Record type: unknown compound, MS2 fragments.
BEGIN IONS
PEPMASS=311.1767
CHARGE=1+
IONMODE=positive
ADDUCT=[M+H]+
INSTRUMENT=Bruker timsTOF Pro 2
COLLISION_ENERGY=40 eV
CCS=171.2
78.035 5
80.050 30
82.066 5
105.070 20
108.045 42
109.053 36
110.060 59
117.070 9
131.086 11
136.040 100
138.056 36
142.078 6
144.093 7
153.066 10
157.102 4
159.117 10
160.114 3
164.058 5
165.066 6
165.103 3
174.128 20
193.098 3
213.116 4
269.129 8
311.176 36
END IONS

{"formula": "C19H22N2O2", "name": "1-methyl-4-[2-methyl-4-(2-methylphenyl)pyrrolidine-1-carbonyl]-1,2-dihydropyridin-2-one", "smiles": "Cc1ccccc1C1CC(C)N(C(=O)c2ccn(C)c(=O)c2)C1"}
